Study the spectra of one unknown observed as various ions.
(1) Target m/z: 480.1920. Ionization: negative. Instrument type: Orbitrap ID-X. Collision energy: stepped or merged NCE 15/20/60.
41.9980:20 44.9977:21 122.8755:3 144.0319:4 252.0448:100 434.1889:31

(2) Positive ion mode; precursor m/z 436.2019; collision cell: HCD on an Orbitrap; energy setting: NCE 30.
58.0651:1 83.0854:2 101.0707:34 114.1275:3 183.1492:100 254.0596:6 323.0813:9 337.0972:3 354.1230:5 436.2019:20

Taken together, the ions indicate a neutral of 435.1938 from 480.1920 as [M+HCOO]-; 435.1946 from 436.2019 as [M+H]+.
1. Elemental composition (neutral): C20H29N5O4S
2. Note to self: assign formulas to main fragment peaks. from the [M+H]+ precursor, 354.1230 C14H20N5O4S+; 323.0813 C13H15N4O4S+; 254.0596 C10H12N3O3S+; 183.1492 C10H19N2O+; 101.0707 C4H9N2O+
3. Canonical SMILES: CN(CCNC(=O)c1nnc(-c2ccc(S(=O)(=O)N(C)C)cc2)o1)C1CCCCC1
4. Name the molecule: N-{2-[CYCLOHEXYL(METHYL)AMINO]ETHYL}-5-[4-(DIMETHYLSULFAMOYL)PHENYL]-1,3,4-OXADIAZOLE-2-CARBOXAMIDE
